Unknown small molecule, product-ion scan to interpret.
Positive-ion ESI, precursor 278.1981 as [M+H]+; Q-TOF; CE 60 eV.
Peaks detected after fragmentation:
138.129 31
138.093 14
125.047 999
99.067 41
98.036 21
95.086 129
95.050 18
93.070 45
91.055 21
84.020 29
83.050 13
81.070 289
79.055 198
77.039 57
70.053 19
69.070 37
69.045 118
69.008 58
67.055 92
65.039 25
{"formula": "C14H23N5O", "smiles": "CC(C)C1N(C(=O)Nc2cn(C)nn2)CC12CCCC2", "name": "N-(1-methyl-1H-1,2,3-triazol-4-yl)-1-(propan-2-yl)-2-azaspiro[3.4]octane-2-carboxamide"}
